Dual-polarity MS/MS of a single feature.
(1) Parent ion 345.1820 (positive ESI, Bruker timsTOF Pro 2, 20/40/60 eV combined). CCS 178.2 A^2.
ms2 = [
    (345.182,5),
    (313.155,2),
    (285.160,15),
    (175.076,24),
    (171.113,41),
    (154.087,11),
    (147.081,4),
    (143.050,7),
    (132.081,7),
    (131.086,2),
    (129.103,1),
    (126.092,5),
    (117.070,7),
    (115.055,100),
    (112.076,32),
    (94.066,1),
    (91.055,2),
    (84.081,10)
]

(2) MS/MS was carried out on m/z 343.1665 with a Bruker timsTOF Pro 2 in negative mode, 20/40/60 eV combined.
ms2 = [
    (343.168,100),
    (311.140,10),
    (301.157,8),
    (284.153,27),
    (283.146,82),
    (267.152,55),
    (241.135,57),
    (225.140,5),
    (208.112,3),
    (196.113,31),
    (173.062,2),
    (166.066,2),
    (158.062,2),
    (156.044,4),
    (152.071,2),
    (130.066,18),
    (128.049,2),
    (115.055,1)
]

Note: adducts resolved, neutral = 344.1747 from 345.1820 as [M+H]+; 344.1738 from 343.1665 as [M-H]-.
Elemental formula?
C19H24N2O4
Main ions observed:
from the [M-H]- precursor, 284.153 C17H20N2O2-; 283.146 C17H19N2O2-; 267.152 C17H19N2O-; 241.135 C15H17N2O-; 196.113 C14H14N-
Enter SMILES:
COC(=O)C1(NC(=O)C2CCN(C(C)=O)CC2)CCc2ccccc21
Compound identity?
methyl 1-(1-acetylpiperidine-4-amido)-2,3-dihydro-1H-indene-1-carboxylate
